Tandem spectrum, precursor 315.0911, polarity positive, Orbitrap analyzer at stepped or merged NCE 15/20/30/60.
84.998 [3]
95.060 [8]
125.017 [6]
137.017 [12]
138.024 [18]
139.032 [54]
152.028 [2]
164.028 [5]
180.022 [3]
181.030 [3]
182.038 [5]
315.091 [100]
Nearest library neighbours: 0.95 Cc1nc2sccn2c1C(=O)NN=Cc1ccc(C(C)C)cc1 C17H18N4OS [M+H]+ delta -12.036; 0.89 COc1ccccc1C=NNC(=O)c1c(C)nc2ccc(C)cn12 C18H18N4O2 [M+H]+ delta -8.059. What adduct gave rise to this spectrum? [M+H]+. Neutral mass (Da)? 314.0837. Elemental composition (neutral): C15H14N4O2S. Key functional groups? amide, methoxy, benzene ring, imidazole, thiazole. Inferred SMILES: COc1cccc(C=NNC(=O)c2c(C)nc3sccn23)c1.
